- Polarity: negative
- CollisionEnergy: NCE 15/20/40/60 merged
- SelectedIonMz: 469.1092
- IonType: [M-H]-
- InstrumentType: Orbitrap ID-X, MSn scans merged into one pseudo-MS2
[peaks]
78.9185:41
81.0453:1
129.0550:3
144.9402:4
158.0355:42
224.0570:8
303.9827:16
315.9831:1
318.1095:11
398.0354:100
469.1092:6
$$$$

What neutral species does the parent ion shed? C4H9N (pyrrolidine) to 398.0354
From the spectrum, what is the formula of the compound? C20H23BrN8O
Any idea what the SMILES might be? O=C(Nc1cccc(Nc2ncc(Br)c(NCCc3cnc[nH]3)n2)c1)N1CCCC1
